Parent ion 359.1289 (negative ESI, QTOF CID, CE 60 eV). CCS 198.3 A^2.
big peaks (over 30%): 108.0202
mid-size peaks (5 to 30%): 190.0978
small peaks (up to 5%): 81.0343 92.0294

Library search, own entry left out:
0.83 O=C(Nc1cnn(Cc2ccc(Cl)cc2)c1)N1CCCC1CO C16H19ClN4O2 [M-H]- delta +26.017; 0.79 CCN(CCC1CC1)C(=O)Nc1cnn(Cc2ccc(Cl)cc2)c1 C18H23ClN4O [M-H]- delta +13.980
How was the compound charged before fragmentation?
[M-H]-
What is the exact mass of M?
360.1353
Candidate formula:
C18H21ClN4O2
Peak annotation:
190.0978 C10H12N3O-; 108.0202 C4H2N3O-
Propose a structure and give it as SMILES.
O=C(Nc1cnn(Cc2ccc(Cl)cc2)c1)N1CCC2(CCOC2)C1
